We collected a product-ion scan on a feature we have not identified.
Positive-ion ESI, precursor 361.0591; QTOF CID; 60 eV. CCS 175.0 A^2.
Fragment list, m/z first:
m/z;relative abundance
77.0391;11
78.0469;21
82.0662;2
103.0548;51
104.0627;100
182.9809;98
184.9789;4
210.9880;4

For [M+H]+ the neutral molecule weighs 361.0591 - 1.0073 = 360.0518.
Elemental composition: C14H21BrN2O2S, +3.1 ppm, RDBE 5.
Peak-by-peak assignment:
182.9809 C8H8Br+, loss of C6H14N2O2S
104.0627 C8H8+, loss of C6H14BrN2O2S
103.0548 C8H7+, loss of C6H15BrN2O2S
77.0391 C6H5+, loss of C8H17BrN2O2S; phenyl
Annotation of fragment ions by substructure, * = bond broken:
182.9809 *c1cc(C)c(Br)cc1C
104.0627 *c1cc(C)c(*)cc1C
103.0548 *c1cc(C)c(*)cc1C
Final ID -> CNC1CCN(S(=O)(=O)c2cc(C)c(Br)cc2C)CC1 | C14H21BrN2O2S
